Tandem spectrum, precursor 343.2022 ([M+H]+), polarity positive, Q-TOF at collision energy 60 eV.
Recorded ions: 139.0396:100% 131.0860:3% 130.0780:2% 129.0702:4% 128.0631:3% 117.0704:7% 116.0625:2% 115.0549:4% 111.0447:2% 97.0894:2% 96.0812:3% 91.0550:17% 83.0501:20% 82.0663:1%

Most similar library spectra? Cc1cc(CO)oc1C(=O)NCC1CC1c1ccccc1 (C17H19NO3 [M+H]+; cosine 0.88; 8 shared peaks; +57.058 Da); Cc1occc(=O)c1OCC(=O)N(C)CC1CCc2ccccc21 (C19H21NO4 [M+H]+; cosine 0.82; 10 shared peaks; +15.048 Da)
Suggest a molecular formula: C20H26N2O3
Assign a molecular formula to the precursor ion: C20H27N2O3+
Double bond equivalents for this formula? 9
Assigned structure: Cc1cc(CO)oc1C(=O)NCC1CCCN(C)C1c1ccccc1
